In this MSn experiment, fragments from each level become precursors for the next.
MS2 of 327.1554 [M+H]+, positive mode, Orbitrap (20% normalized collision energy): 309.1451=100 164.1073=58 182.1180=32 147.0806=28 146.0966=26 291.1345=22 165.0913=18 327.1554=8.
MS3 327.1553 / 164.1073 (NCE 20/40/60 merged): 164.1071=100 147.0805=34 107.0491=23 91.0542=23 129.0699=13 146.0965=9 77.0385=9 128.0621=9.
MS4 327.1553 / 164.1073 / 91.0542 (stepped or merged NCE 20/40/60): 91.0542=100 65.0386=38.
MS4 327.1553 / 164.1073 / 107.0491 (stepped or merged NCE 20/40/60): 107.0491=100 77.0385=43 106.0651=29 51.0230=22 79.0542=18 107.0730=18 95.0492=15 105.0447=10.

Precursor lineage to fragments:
C15H23N2O6+, minus C5H9NO5 gives C10H14NO+, minus C3H7NO gives C7H7+
C15H23N2O6+, minus C5H9NO5 gives C10H14NO+, minus C3H7N gives C7H7O+
What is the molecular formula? C15H22N2O6. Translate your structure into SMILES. OC(=O)C(O)CC(N)C(=O)NC(C)C(O)C12CC1CC=CC2=O.
